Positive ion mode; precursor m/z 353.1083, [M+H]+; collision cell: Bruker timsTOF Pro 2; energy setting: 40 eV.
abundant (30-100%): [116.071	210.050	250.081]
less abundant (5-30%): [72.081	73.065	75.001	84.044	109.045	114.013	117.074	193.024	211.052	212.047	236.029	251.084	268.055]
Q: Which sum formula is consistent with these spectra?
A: C15H17FN4O3S
Q: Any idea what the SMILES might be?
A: COC(=O)NC(C)(C)C(=O)Nc1nnc(Cc2ccc(F)cc2)s1
